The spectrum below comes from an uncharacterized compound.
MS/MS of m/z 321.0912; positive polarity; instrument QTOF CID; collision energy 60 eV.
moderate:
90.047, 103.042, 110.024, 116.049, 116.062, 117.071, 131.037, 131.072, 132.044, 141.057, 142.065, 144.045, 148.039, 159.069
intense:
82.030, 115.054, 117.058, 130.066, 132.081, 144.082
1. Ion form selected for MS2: [M+H]+
2. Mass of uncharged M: 320.0831
3. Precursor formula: C15H17N2O4S+
4. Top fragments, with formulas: 144.082 C10H10N+; 132.081 C9H10N+; 130.066 C9H8N+; 115.054 C9H7+; 82.030 C4H4NO+
5. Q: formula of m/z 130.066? C9H8N+
6. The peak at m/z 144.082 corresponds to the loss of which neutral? C5H7NO4S
7. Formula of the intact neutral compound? C15H16N2O4S
8. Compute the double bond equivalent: 9
9. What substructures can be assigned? amide, benzene ring
10. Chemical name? 6-methanesulfonyl-1-(3-methyl-1,2-oxazole-5-carbonyl)-1,2,3,4-tetrahydroquinoline
11. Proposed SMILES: Cc1cc(C(=O)N2CCCc3cc(S(C)(=O)=O)ccc32)on1
